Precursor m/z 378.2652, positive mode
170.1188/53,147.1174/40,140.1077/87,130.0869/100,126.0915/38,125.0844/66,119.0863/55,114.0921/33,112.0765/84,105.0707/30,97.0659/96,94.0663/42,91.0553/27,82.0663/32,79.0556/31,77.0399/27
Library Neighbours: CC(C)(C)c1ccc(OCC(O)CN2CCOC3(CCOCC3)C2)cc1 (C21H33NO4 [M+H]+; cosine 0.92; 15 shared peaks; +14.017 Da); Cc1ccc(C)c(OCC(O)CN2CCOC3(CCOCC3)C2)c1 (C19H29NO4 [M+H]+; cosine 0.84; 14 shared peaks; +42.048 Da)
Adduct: [M+H]+
Candidate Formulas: C23H31N5 (-0.1 ppm), C22H35NO4 (+3.5 ppm), C17H33F2N5O2 (-6.1 ppm), C20H35N5S (-9.0 ppm), C20H34F3NO2 (+10.0 ppm); 20 CHNOPSFCl formulas within 10 ppm
Formula: C22H35NO4
Rdbe: 6
Smiles: Cc1cc(C(C)(C)C)ccc1OCC(O)CN1CCOC2(CCOCC2)C1
Instrument: Bruker timsTOF Pro 2
Collision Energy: 60 eV
Ccs: 198.2
